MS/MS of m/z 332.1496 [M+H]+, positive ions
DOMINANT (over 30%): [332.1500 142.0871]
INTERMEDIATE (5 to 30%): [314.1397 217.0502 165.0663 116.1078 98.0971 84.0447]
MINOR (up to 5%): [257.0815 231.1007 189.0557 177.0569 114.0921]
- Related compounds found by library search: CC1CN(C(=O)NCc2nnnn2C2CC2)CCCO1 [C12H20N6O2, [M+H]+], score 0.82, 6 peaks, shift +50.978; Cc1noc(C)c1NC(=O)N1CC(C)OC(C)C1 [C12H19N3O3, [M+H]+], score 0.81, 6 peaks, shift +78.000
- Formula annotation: C18H21NO5
- Annotated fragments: 314.1397 C18H20NO4+, 257.0815 C15H13O4+, 217.0502 C12H9O4+, 142.0871 C7H12NO2+, 116.1078 C6H14NO+, 114.0921 C6H12NO+, 98.0971 C6H12N+, 84.0447 C4H6NO+
- Equivalents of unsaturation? 9
- Structure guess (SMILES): C1(C)CN(C(=O)Cc2cc(=O)oc3cc(OC)ccc23)CC(C)O1
- Compound: 4-[2-(2,6-dimethylmorpholin-4-yl)-2-oxoethyl]-7-methoxy-2H-chromen-2-one
- MS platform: Bruker timsTOF Pro 2
- Collision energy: 20 eV
- CCS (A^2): 183.7
